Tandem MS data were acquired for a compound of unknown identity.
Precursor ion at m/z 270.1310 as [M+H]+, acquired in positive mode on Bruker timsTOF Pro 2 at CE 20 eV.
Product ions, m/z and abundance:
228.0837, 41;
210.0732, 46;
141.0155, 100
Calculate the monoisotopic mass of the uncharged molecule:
269.1227
Which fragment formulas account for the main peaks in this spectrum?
228.0837 C11H12F2NO2+; 210.0732 C11H10F2NO+; 141.0155 C7H3F2O+
So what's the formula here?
C14H17F2NO2
Write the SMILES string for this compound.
CC(C)OC1CC(NC(=O)c2cccc(F)c2F)C1
